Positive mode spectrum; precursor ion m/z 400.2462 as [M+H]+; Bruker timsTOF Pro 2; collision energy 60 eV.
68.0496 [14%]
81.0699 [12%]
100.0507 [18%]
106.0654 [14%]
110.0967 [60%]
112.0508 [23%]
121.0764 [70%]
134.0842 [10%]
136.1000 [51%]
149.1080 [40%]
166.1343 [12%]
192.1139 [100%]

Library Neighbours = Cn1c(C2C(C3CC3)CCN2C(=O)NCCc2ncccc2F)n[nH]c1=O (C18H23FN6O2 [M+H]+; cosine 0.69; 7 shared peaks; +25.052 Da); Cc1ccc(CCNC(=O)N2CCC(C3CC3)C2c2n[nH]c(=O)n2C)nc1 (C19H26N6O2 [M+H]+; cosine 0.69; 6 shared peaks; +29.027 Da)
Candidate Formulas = C20H29N7O2 (+1.6 ppm), C25H34FNS (-1.7 ppm), C14H34ClN7O4 (+7.1 ppm), C18H28F3N7 (+7.8 ppm), C12H30FN9O5 (+8.8 ppm); 48 CHNOPSFCl formulas within 10 ppm
Formula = C20H29N7O2
Fragments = 192.1139 C10H14N3O+; 149.1080 C9H13N2+; 136.1000 C8H12N2+; 121.0764 C7H9N2+; 112.0508 C4H6N3O+; 110.0967 C7H12N+; 106.0654 C7H8N+; 100.0507 C3H6N3O+
Smiles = CN(C)c1ccc(CCNC(=O)N2CCC(C3CC3)C2c2n[nH]c(=O)n2C)cn1
